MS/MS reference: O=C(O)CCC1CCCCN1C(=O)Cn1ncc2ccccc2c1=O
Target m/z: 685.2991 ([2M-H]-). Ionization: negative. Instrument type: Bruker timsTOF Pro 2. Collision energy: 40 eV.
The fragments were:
above 30% of base peak | 342.1456 [C18H20N3O4-]
5-30% | 185.0356 [C10H5N2O2-]; 156.1028 [C8H14NO2-]; 298.1554 [C17H20N3O2-]; 159.0562 [C9H7N2O-]
below 5% | 280.1452 [C17H18N3O-]
CCS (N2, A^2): 248.5
